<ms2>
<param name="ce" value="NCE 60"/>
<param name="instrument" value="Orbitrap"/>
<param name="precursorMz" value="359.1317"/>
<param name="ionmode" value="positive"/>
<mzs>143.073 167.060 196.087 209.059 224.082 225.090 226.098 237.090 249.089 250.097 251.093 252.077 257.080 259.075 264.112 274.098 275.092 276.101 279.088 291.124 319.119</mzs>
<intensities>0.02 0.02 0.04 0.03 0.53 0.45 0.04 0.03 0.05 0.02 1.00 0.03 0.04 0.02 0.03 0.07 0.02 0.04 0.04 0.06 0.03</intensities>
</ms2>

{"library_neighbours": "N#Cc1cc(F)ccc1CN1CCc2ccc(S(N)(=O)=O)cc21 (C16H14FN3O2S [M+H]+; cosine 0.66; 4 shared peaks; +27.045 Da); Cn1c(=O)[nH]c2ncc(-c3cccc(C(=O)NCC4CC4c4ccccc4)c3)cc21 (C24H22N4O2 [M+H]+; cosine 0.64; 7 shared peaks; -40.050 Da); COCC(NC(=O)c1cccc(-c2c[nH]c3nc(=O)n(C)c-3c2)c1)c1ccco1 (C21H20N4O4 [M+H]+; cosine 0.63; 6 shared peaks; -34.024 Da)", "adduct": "[M+H]+", "neutral_mass": "358.1241", "formula": "C18H16F2N4O2", "rdbe": "12", "smiles": "Cn1c(=O)[nH]c2ncc(-c3cccc(C(=O)NC4(C(F)F)CC4)c3)cc21"}
